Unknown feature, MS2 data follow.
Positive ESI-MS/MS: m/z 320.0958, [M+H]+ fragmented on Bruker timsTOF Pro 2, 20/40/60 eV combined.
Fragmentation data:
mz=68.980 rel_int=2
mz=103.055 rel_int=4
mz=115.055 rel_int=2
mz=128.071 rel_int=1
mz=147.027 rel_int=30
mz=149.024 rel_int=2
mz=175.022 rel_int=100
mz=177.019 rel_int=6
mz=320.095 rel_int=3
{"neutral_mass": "319.0878", "precursor_ion": "C16H18NO4S+", "fragments": "175.022 C10H7OS+; 147.027 C9H7S+", "formula": "C16H17NO4S", "rdbe": "9", "groups": "carboxylic acid, amide, benzene ring, morpholine, thiophene", "smiles": "c1ccc2c(C)c(C(=O)N3CCOC(CC(=O)O)C3)sc2c1"}
